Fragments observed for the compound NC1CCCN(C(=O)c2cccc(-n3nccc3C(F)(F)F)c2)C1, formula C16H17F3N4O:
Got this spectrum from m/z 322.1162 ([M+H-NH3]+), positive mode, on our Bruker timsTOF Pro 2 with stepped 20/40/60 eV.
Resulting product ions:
BEGIN PEAKS
peak 90.0324 3 (C6H4N+)
peak 191.0422 7
peak 211.0491 33 (C10H6F3N2+)
peak 212.0939 3 (C13H12N2O+)
peak 239.0434 100 (C11H6F3N2O+)
peak 322.1178 29 (C16H15F3N3O+)
END PEAKS
